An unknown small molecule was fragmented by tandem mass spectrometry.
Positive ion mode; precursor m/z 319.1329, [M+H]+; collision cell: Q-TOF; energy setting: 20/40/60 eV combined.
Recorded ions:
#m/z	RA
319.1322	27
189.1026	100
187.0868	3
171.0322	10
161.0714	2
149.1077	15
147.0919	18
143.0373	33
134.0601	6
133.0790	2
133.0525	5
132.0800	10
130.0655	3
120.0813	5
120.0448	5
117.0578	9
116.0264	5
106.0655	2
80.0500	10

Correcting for [M+H]+, the parent compound comes out at 319.1329 - 1.0073 = 318.1256 Da.
How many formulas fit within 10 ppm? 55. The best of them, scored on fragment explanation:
C16H19ClN4O +2.8 ppm, 95%
C15H19N4O2P +3.3 ppm, 95%
C14H15FN6O2 +4.9 ppm, 95%
C16H19ClN4O and C15H19N4O2P tie on the fragments. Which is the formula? C16H19ClN4O (+2.8 ppm, RDBE 9).
Fragments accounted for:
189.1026 C11H13N2O+, loss of C5H7ClN2
171.0322 C7H8ClN2O+, loss of C9H12N2
149.1077 C9H13N2+, loss of C7H7ClN2O
147.0919 C9H11N2+, loss of C7H9ClN2O
143.0373 C6H8ClN2+, loss of C10H12N2O
132.0800 C9H10N+, loss of C7H10ClN3O
80.0500 C5H6N+, loss of C11H14ClN3O
Explained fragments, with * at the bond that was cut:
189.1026 *CC(=O)N1CCCC1c1ccccn1
171.0322 *C(=O)Cn1nc(C)c(Cl)c1C
149.1077 *N1CCCC1c1ccccn1
147.0919 *N1CCCC1c1ccccn1
The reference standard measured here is 2-(4-chloro-3,5-dimethyl-1H-pyrazol-1-yl)-1-[2-(pyridin-2-yl)pyrrolidin-1-yl]ethan-1-one, C16H19ClN4O, Cc1nn(CC(=O)N2CCCC2c2ccccn2)c(C)c1Cl.
